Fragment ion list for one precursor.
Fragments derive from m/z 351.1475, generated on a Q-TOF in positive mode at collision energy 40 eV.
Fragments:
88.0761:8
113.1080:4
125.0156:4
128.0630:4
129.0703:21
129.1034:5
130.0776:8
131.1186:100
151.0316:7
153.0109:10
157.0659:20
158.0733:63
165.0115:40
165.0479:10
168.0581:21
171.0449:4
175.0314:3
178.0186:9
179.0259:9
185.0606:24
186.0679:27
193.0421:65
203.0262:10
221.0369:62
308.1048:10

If [M+H]+ is correct, the neutral compound is 351.1475 - 1.0073 = 350.1402 Da.
71 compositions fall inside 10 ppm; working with C18H23ClN2O3 (+1.4 ppm; RDBE 8).
Here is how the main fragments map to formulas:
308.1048 C16H19ClNO3+, loss of C2H5N
221.0369 C12H10ClO2+, loss of C6H14N2O
193.0421 C11H10ClO+, loss of C7H14N2O2
185.0606 C12H9O2+, loss of C6H15ClN2O
165.0479 C10H10Cl+, loss of C8H14N2O3
165.0115 C9H6ClO+, loss of C9H18N2O2
157.0659 C11H9O+, loss of C7H15ClN2O2
131.1186 C6H15N2O+, loss of C12H9ClO2
129.0703 C10H9+, loss of C8H15ClN2O3
Rough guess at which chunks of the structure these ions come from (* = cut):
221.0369 *C(=O)C1CC12CCOc1ccc(Cl)cc12
193.0421 *C1CC12CCOc1ccc(Cl)cc12
185.0606 *C(=O)C1CC12CCOc1ccc(*)cc12
165.0115 *C1(*)CCOc2ccc(Cl)cc21
Formula C18H23ClN2O3 - structure C(=O)(C1CC12CCOc1ccc(Cl)cc12)N1CCN(CCO)CC1.
Positional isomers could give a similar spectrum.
